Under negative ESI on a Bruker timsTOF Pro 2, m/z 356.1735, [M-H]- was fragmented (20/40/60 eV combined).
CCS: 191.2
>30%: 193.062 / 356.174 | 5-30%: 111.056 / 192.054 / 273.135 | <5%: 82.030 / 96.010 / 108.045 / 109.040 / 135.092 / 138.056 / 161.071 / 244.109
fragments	273.135 C14H17N4O2-, 244.109 C13H14N3O2-, 193.062 C9H9N2O3-, 111.056 C5H7N2O-, 108.045 C6H6NO-, 96.010 C4H2NO2-, 82.030 C4H4NO-
formula	C18H23N5O3
rdbe	10
smiles	Cc1ncc(CNC(=O)C2CC(=O)N(C3CC3)C2c2cnn(C)c2C)o1
